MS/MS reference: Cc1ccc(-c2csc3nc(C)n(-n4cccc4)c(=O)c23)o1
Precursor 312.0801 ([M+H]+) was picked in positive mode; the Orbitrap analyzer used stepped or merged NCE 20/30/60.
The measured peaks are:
43.0177 | 61
107.0600 | 165
149.0292 | 90
174.0372 | 71
203.0272 | 98 C10H7N2OS+
205.0193 | 234
217.0431 | 99 C11H9N2OS+
229.0429 | 106 C12H9N2OS+
245.0380 | 146 C12H9N2O2S+
246.0457 | 482 C12H10N2O2S+
270.0699 | 179 C14H12N3OS+
312.0803 | 1000 C16H14N3O2S+
